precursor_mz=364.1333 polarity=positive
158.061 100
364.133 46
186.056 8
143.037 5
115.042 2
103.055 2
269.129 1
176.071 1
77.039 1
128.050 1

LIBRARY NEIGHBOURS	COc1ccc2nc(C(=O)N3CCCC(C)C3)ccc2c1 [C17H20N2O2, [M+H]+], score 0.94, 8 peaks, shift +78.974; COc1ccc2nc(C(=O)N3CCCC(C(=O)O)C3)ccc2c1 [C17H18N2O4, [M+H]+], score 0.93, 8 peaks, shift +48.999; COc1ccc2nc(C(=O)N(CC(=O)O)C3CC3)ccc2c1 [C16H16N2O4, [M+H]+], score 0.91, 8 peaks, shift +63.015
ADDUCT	[M+H]+
CANDIDATE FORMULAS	C15H15F2N7O2 (+1.4 ppm), C17H21N3O4S (+2.1 ppm), C20H18ClN5 (+2.6 ppm), C20H15F2N5 (-9.7 ppm); 94 CHNOPSFCl formulas within 10 ppm
FORMULA	C17H21N3O4S
FRAGMENTS	186.056 C11H8NO2+; 158.061 C10H8NO+
SMILES	COc1ccc2nc(C(=O)N3CCC(NS(C)(=O)=O)CC3)ccc2c1
INSTRUMENT	Bruker timsTOF Pro 2
COLLISION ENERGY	20/40/60 eV combined
CCS	179.1
